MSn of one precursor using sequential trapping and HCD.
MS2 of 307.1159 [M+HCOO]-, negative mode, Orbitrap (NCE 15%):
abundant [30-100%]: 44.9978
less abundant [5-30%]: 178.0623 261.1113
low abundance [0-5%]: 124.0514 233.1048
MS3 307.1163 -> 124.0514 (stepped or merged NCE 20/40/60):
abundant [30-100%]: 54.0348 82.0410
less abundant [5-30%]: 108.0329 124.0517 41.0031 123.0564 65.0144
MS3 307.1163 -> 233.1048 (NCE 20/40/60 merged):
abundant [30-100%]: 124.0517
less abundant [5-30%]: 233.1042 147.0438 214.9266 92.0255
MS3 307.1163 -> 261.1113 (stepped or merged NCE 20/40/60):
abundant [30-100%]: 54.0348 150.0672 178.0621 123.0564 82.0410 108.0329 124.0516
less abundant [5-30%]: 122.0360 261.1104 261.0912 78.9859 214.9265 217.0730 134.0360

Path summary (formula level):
C12H15N6O4- -(C7H9N3O3)-> C5H6N3O-
C12H15N6O4- -(CH2O2)-> C11H13N6O2-
Which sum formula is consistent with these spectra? C11H14N6O2
Proposed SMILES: n1ncc(C2(O)CN(c3nccc(OC)n3)C2)n1C
